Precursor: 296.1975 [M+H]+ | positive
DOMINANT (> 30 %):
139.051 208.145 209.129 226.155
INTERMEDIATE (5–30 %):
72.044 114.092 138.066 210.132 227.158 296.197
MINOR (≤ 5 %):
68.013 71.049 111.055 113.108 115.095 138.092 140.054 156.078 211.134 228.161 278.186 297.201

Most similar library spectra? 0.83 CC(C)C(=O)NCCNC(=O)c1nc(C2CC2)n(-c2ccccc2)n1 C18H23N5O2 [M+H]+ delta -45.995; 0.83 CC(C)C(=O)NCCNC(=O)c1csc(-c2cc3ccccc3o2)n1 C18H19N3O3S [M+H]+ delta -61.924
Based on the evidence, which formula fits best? C15H25N3O3
Peak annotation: 226.155 C11H20N3O2+, 209.129 C11H17N2O2+, 208.145 C11H18N3O+
What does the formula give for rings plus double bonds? 5
Enter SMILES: CCC(CC)c1cc(C(=O)NCCNC(=O)C(C)C)on1
Instrument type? Bruker timsTOF Pro 2
Energy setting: stepped 20/40/60 eV
Collision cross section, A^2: 181.7
